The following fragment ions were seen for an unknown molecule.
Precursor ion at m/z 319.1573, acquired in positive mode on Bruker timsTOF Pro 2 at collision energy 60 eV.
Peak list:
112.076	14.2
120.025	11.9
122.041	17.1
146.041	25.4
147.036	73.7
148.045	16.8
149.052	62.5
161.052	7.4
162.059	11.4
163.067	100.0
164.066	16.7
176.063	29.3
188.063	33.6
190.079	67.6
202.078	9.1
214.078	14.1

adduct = [M+H]+
formula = C16H19FN4O2
smiles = OCC12COCCN1CCN(c1ncnc3ccc(F)cc13)C2
name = [8-(6-fluoroquinazolin-4-yl)-octahydropyrazino[2,1-c][1,4]oxazin-9a-yl]methanol
